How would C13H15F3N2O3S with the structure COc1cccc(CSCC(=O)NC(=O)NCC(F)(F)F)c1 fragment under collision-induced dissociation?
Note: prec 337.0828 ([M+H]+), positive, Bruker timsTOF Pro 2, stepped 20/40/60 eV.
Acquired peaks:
{"msms": [[167.053, 0.02], [121.065, 1.00], [91.055, 0.20], [77.039, 0.06]]}
